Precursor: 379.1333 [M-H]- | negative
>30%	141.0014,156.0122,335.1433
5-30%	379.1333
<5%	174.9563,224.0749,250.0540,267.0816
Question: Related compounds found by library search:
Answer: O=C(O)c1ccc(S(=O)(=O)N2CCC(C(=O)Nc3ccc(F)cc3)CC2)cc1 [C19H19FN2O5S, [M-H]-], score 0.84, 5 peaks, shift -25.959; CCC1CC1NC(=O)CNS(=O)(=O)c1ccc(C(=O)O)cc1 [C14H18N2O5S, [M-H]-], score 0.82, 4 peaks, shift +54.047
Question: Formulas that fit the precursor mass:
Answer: C18H24N2O5S (0.0 ppm), C21H29ClS2 (+1.7 ppm), C14H28F3O4PS (+2.0 ppm), C16H29O6PS (-4.4 ppm); 64 CHNOPSFCl formulas within 5 ppm
Question: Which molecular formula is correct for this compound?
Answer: C18H24N2O5S
Question: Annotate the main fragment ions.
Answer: 335.1433 C17H23N2O3S-; 156.0122 C6H6NO2S-; 141.0014 C6H5O2S-
Question: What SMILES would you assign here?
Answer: C=CCC(C)NC(=O)C1CCN(S(=O)(=O)c2ccc(C(=O)O)cc2)CC1
Question: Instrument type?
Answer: Orbitrap ID-X
Question: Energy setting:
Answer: NCE 30%
